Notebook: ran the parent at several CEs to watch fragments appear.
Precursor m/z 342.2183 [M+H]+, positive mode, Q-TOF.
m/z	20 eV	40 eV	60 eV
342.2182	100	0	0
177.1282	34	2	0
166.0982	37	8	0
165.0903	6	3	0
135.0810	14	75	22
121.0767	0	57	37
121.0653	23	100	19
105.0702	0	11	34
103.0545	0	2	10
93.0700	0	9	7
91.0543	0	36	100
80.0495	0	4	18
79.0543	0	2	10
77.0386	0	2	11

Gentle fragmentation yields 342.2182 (C20H28N3O2+) as the main ion, while stronger fragmentation makes 91.0543 (C7H7+) the main ion.
FRAGMENTS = 177.1282 C12H17O+; 166.0982 C8H12N3O+; 121.0767 C7H9N2+; 121.0653 C8H9O+; 105.0702 C8H9+; 91.0543 C7H7+; 80.0495 C5H6N+; 79.0543 C6H7+
FORMULA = C20H27N3O2
NAME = 3-[1-(2-methoxyphenyl)-2,2-dimethylpropyl]-1-methyl-1-[(pyridin-4-yl)methyl]urea
SMILES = COc1ccccc1C(NC(=O)N(C)Cc1ccncc1)C(C)(C)C
